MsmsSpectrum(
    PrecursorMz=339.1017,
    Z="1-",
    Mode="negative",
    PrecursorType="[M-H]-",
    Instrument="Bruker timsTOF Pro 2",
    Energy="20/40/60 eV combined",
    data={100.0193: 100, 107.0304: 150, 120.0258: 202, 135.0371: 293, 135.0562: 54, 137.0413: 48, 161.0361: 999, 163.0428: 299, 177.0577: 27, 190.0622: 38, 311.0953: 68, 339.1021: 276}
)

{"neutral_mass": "340.1084", "precursor_ion": "C16H12FN6O2-", "fragments": "163.0428 C7H4FN4-; 161.0361 C8H5N2O2-; 100.0193 C7H2N-", "formula": "C16H13FN6O2", "rdbe": "13", "groups": "amide; benzene ring; aryl fluoride", "smiles": "N(C(=O)Cn1nnc(-c2cccc(F)c2)n1)c1ccc(C(N)=O)cc1"}
